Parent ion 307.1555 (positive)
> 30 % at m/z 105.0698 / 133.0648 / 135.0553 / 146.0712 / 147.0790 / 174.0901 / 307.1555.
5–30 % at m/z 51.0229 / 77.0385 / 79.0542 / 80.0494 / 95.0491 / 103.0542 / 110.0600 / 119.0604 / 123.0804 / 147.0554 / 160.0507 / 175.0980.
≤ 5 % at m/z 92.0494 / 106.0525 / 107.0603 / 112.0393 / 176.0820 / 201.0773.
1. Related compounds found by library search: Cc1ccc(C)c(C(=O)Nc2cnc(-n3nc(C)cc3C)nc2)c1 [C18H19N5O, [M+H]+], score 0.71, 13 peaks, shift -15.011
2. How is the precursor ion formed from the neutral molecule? [M+H]+
3. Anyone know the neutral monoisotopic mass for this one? 306.1481
4. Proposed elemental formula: C18H18N4O
5. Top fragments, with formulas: 174.0901 C9H10N4+; 133.0648 C9H9O+; 105.0698 C8H9+
6. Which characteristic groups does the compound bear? amide; benzene ring; pyridine; imidazole
7. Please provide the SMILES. Cc1ccc(C)c(C(=O)Nc2ccc(-n3ccnc3C)nc2)c1
8. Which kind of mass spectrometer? Orbitrap ID-X, MSn scans merged into one pseudo-MS2
9. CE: stepped or merged NCE 20/40/60
